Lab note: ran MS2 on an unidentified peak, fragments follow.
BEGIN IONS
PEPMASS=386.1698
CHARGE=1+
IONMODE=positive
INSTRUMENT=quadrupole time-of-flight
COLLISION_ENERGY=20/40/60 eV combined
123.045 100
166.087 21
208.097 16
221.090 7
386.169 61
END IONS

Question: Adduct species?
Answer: [M+H]+
Question: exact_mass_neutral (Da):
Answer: 385.1613
Question: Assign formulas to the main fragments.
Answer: 208.097 C11H14NO3+; 166.087 C9H12NO2+; 123.045 C7H7O2+
Question: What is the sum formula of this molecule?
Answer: C18H22F3N3O3
Question: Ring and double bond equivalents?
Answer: 8
Question: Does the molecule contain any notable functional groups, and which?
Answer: amide, morpholine, furan, pyrazole, trifluoromethyl
Question: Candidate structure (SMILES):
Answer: n1c(C)c(C2COCCN2C(=O)c2ccc(CC)o2)c(C)n1CC(F)(F)F
